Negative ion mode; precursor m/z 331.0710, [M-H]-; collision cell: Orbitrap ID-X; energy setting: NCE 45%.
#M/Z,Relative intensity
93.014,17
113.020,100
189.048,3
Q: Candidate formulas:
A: C10H18ClFN2O7 (-1.1 ppm), C7H12F4N8OS (-2.5 ppm), C17H14F2N2OS (-3.7 ppm), C15H8N8O2 (+3.8 ppm); 50 CHNOPSFCl formulas within 5 ppm
Q: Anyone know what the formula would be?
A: C17H14F2N2OS
Q: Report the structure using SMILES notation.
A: C(=O)(Nc1sc2c(c1C#N)CC(C)CC2)c1c(F)cccc1F
